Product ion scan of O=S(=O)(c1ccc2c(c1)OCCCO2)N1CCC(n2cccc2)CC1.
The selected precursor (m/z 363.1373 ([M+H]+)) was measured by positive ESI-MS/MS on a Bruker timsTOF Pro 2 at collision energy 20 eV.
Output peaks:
dominant: 213.0225 [C9H9O4S+] 296.0955 [C14H18NO4S+] 363.1382 [C18H23N2O4S+]
intermediate: 242.0486 [C10H12NO4S+]
minor: 82.0652 [C5H8N+] 149.0602 [C9H9O2+] 149.1079 [C9H13N2+] 215.0201 298.0936
